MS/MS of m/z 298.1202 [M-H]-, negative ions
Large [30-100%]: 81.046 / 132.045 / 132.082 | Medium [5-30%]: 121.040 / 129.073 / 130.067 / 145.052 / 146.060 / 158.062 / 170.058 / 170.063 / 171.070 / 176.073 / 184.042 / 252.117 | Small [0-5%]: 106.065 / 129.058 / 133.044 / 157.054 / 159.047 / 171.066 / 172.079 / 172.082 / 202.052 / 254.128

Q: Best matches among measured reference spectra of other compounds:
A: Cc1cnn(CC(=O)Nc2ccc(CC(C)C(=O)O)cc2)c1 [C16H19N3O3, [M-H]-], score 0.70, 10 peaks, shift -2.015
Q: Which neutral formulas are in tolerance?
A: C16H17N3O3 (+1.6 ppm), C8H21N5O5S (+3.8 ppm), C10H18N7O2P (+5.1 ppm), C9H22FN5OS2 (+8.3 ppm), C11H23F2N3S2 (-8.9 ppm); 32 CHNOPSFCl formulas within 10 ppm
Q: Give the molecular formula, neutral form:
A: C16H17N3O3
Q: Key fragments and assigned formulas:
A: 132.082 C9H10N-, 132.045 C8H6NO-, 81.046 C4H5N2-
Q: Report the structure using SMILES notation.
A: Cc1cnn(CC(=O)Nc2ccc(C3CC3C(=O)O)cc2)c1
Q: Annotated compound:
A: rac-(1R,2R)-2-{4-[2-(4-methyl-1H-pyrazol-1-yl)acetamido]phenyl}cyclopropane-1-carboxylic acid
Q: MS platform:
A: Bruker timsTOF Pro 2
Q: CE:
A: 40 eV
Q: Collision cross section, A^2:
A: 181.4
